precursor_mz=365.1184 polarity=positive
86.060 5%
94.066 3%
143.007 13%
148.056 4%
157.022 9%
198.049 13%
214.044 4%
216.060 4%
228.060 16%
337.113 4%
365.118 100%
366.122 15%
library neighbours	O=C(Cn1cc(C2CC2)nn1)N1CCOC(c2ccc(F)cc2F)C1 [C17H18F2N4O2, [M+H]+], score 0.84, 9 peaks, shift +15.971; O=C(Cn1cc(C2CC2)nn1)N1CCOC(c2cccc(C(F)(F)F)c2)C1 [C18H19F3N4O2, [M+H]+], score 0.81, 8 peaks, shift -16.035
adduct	[M+H]+
candidate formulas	C13H20N2O10 (-1.8 ppm), C17H18ClFN4O2 (+2.4 ppm), C17H21ClN4OS (-3.7 ppm), C15H14F2N6O3 (+4.3 ppm); 124 CHNOPSFCl formulas within 10 ppm
formula	C17H18ClFN4O2
name	1-[2-(3-chloro-4-fluorophenyl)morpholin-4-yl]-2-(4-cyclopropyl-1H-1,2,3-triazol-1-yl)ethan-1-one
smiles	O=C(Cn1cc(C2CC2)nn1)N1CCOC(c2ccc(F)c(Cl)c2)C1
instrument	Bruker timsTOF Pro 2
collision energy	20/40/60 eV combined
ccs	186.7
